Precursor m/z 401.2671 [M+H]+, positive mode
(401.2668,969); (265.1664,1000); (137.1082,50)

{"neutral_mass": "400.2587", "candidate_formulas": "C19H37N4O3P (-1.3 ppm), C23H35F3O2 (+2.3 ppm), C12H34FN10O2P (+2.6 ppm), C21H32N6O2 (+2.9 ppm), C13H37ClN10S (-3.4 ppm); 45 CHNOPSFCl formulas within 10 ppm", "formula": "C21H32N6O2", "fragments": "265.1664 C13H21N4O2+; 137.1082 C8H13N2+", "groups": "tertiary amine; piperidine; morpholine; pyrazole", "smiles": "CC(C)(C)c1n[nH]cc1CN1CCCC(n2ncc(N3CCOCC3)cc2=O)C1", "instrument": "Bruker timsTOF Pro 2", "collision_energy": "20 eV", "ccs": "205.0"}
